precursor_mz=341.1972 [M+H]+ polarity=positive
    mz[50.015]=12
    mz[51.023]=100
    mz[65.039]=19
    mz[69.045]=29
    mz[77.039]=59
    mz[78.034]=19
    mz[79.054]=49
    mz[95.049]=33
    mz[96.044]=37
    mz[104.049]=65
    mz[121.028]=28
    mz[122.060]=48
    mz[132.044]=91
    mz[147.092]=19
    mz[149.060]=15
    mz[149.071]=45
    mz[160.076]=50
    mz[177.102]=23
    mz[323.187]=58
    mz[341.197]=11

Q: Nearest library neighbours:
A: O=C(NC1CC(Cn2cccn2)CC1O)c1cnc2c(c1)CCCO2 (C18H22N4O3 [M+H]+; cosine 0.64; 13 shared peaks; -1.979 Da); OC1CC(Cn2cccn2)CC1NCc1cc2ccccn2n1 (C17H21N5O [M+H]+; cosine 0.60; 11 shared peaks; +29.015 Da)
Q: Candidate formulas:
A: C19H24N4O2 (0.0 ppm), C13H30Cl2N6 (-2.9 ppm), C16H30F2O3S (+4.6 ppm); 19 CHNOPSFCl formulas within 5 ppm
Q: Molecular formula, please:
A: C19H24N4O2
Q: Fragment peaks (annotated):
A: 132.044 C8H6NO+; 104.049 C7H6N+; 51.023 C4H3+
Q: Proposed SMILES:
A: O=C(NC1CC(Cn2cccn2)CC1O)c1ccc(C2CCC2)nc1
Q: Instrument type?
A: Orbitrap ID-X, MSn scans merged into one pseudo-MS2
Q: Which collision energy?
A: NCE 20/30/40/60 merged
